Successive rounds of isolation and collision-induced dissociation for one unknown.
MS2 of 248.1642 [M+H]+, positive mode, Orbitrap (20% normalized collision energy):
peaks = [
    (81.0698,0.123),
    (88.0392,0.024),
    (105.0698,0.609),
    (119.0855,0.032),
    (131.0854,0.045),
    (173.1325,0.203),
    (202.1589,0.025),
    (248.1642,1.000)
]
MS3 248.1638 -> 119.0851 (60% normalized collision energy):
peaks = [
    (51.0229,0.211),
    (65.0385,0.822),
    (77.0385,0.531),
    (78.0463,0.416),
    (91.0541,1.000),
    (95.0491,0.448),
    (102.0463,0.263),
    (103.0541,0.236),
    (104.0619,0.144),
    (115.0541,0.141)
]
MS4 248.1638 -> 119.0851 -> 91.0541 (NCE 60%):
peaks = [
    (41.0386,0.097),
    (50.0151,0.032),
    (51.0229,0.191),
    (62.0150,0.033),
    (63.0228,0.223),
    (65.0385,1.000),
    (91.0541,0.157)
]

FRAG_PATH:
C15H22NO2+ -(C6H11NO2)-> C9H11+ -(C2H4)-> C7H7+
Based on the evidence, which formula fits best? C15H21NO2
Annotation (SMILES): N1(CC(=O)O)CCCC(C)C1c1ccc(C)cc1
